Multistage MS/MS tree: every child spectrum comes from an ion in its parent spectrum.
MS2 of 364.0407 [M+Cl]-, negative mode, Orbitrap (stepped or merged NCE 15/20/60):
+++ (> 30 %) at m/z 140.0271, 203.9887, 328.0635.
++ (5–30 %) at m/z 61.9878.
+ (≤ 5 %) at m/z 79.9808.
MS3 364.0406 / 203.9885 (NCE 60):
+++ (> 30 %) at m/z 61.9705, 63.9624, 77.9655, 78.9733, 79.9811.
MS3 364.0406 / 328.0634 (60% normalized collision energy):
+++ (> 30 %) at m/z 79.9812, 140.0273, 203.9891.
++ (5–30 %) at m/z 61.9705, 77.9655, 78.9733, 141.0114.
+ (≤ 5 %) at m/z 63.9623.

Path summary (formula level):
C12H16Cl2N5O2S-, minus ClH gives C12H15ClN5O2S-
- Formula: C12H16ClN5O2S
- Structure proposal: Cc1cc(S(=O)(=O)NCc2nc(N(C)C)n[nH]2)ccc1Cl
